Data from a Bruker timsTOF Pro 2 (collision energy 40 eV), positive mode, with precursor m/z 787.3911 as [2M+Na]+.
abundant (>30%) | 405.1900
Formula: C21H26N4O3
